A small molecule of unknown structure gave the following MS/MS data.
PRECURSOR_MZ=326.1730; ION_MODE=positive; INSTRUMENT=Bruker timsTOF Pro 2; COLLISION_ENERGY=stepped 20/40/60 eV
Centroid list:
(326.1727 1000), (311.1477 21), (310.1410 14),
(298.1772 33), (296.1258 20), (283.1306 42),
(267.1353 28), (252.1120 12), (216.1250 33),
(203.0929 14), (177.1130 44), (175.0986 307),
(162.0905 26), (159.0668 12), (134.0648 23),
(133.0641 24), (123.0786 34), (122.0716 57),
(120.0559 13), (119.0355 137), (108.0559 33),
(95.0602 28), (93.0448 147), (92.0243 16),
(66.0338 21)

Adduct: [M+H]+
Neutral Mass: 325.1651
Precursor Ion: C16H20N7O+
Formula: C16H19N7O
Smiles: CN(Cc1cnccn1)C(=O)c1cc(C(C)(C)C)n2ncnc2n1
